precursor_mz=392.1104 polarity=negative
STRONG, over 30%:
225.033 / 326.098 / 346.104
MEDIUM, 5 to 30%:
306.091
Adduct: [M+HCOO]-
Candidate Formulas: C14H19F2N3O3S (+2.0 ppm), C9H17F4N7OS (-8.5 ppm), C11H15F2N7O4 (-9.1 ppm), C10H21ClF2N5O2P (+9.4 ppm); 79 CHNOPSFCl formulas within 10 ppm
Formula: C14H19F2N3O3S
Neutral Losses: CH2O2 (formic acid from the adduct) to 346.104
Groups: sulfonamide, urea, benzene ring, pyrrolidine
Smiles: CNS(=O)(=O)c1cccc(CNC(=O)N2CCCC2C(F)F)c1
Name: (2S)-2-(difluoromethyl)-N-{[3-(methylsulfamoyl)phenyl]methyl}pyrrolidine-1-carboxamide
Instrument: Bruker timsTOF Pro 2
Collision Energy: 20 eV
Ccs: 193.7
